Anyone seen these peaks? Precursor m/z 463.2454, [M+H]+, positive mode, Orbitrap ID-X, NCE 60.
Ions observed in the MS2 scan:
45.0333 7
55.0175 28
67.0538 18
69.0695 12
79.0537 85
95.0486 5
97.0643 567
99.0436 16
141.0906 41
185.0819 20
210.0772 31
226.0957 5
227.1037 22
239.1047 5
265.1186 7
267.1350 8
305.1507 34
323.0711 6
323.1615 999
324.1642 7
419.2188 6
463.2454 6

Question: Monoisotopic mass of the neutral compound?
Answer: 462.2379
Question: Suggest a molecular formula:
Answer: C25H30N6O3
Question: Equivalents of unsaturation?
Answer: 14
Question: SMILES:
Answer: Nc1ccc(-c2nc(N3CC4CCC(C3)O4)c3cnn(C4CCC5(CC4)OCCO5)c3n2)cc1
